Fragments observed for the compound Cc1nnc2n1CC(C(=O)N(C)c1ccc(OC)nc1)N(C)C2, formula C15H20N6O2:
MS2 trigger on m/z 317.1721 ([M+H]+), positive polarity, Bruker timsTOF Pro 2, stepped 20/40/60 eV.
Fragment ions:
84.057,"4"(C3H6N3+) 110.073,"7"(C5H8N3+) 124.065,"4" 137.073,"8"(C7H9N2O+) 139.089,"6"(C7H11N2O+) 151.099,"42"(C7H11N4+)
193.099,"6" 317.173,"100"(C15H21N6O2+)
